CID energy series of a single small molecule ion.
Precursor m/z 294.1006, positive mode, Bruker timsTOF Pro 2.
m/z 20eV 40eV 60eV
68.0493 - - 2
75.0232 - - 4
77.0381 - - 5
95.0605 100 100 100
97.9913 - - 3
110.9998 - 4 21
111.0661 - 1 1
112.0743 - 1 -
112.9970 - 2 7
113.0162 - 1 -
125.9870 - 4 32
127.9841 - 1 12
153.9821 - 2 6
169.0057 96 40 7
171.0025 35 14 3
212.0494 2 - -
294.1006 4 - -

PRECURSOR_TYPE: [M+H]+
What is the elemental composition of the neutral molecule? C14H16ClN3O2
Annotation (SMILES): c1(C(=O)N(C)Cc2cnn(C)c2)cc(Cl)ccc1OC
Compound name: 5-chloro-2-methoxy-N-methyl-N-[(1-methyl-1H-pyrazol-4-yl)methyl]benzamide
